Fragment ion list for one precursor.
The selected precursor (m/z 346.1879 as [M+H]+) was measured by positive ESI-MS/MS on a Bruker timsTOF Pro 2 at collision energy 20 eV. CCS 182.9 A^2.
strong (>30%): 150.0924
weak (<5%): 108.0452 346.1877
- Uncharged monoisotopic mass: 345.1801
- Proposed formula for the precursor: C17H24N5O3+
- Assign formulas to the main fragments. 150.0924 C9H12NO+
- Fragment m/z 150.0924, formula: C9H12NO+
- Neutral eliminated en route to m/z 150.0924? C8H12N4O2
- So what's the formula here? C17H23N5O3
- How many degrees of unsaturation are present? 9
- Please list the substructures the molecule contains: amide, pyrrolidine
- Structure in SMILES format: Cc1c(C(=O)N2CC3COCC3(c3nnc(N)o3)C2)ccn1C(C)C
